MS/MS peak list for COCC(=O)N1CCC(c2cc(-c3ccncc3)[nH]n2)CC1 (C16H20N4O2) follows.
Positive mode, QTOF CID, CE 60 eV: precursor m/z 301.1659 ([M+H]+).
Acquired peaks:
 ProductMz  Intensity      label
   229.147         27
   186.103          8  C11H12N3+
   172.106         29
   172.088        100  C10H10N3+
   169.078          2   C11H9N2+
   146.071         13    C8H8N3+
   145.084         34
   144.082         56
   143.073         69
   142.087          4  C7H12NO2+
    82.064         27     C5H8N+
